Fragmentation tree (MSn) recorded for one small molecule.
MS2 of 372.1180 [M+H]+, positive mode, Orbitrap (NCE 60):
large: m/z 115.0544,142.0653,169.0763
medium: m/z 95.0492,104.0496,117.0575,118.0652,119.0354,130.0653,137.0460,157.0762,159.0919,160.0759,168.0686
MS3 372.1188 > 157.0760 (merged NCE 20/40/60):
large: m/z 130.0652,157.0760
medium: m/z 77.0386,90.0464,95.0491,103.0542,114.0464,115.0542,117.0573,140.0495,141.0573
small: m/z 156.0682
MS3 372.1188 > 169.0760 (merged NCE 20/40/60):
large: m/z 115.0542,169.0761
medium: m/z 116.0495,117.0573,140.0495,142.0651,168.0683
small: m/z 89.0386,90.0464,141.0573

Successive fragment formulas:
C17H13F3N7+ -(C7H4F3N5)-> C10H9N2+
C17H13F3N7+ -(C6H4F3N5)-> C11H9N2+
- Assigned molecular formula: C17H12F3N7
- Structure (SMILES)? FC(F)(F)c1nc(N2Cc3cnn(-c4ccccc4)c3C2)c2[nH]cnc2n1
